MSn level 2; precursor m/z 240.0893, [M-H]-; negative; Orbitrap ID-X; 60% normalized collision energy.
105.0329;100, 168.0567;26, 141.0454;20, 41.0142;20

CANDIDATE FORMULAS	C12H11N5O (+0.9 ppm), C8H16FNO6 (+1.7 ppm), C9H20FNOS2 (-1.9 ppm), C12H19NS2 (+2.8 ppm), C9H12FN5O2 (-3.8 ppm)
FORMULA	C12H11N5O
FRAGMENTS	105.0329 C5H3N3-
SMILES	n1c(N)[nH]c2c(Cc3cccnc3)c[nH]c2c1=O
